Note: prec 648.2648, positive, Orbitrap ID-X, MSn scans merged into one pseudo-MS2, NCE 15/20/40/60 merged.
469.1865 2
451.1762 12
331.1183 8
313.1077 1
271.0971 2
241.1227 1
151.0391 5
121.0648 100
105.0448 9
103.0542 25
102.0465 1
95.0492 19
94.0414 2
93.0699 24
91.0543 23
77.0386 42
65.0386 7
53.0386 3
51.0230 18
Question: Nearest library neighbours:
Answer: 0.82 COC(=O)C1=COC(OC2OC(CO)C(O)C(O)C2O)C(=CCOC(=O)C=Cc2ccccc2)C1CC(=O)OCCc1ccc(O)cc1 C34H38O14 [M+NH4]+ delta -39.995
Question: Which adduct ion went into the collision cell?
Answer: [M+NH4]+
Question: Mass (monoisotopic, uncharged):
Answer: 630.2312
Question: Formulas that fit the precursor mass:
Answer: C32H38O13 (-0.4 ppm), C27H42Cl2F6O5 (-0.6 ppm), C23H43ClF3N2O10P (+2.2 ppm), C21H45F2N4O9PS2 (-3.8 ppm), C30H36F5N2O5P (+4.4 ppm); 421 CHNOPSFCl formulas within 5 ppm
Question: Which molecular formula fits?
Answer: C32H38O13
Question: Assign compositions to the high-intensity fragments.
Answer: 121.0648 C8H9O+; 103.0542 C8H7+; 77.0386 C6H5+
Question: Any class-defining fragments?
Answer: 91.0543 = benzyl/tropylium; 77.0386 = phenyl
Question: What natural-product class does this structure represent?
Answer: Terpenoids; Monoterpenoids
Question: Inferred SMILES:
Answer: CC=C1C(OC2OC(CO)C(O)C(O)C2O)OC=C(C(=O)OCCc2ccc(O)cc2)C1CC(=O)OCCc1ccc(O)cc1
Question: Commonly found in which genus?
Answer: Fraxinus
